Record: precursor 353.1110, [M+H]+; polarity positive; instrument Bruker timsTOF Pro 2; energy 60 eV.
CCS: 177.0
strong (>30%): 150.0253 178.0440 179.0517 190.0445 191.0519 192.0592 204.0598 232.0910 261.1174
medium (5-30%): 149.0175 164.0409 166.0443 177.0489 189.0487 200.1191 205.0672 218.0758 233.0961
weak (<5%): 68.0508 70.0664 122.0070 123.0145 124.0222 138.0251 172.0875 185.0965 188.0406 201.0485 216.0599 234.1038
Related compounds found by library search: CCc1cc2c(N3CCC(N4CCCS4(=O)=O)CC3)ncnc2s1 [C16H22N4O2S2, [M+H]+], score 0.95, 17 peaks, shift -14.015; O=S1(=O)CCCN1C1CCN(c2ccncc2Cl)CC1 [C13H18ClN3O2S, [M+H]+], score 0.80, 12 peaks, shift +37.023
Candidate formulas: C12H21N2O8P (+0.5 ppm), C15H20N4O2S2 (+2.7 ppm), C15H23ClFO4P (+8.7 ppm); 105 CHNOPSFCl formulas within 10 ppm
Formula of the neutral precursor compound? C15H20N4O2S2
Identify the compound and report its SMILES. Cc1csc2ncnc(N3CCC(N4CCCS4(=O)=O)CC3)c12
